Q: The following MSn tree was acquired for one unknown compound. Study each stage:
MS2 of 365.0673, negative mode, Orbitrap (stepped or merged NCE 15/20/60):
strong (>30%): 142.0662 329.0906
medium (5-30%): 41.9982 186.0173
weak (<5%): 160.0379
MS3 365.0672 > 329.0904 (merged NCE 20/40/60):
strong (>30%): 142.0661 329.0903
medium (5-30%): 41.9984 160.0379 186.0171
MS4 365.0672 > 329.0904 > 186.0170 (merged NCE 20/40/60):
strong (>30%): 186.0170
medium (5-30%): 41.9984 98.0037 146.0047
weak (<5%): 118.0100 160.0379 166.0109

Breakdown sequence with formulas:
C18H13ClF3N2O- -(ClH)-> C18H12F3N2O- -(C10H9N)-> C8H3F3NO-
adduct	[M+Cl]-
formula	C18H13F3N2O
smiles	Cc1nc2ccccc2cc1C(=O)Nc1ccc(C(F)(F)F)cc1
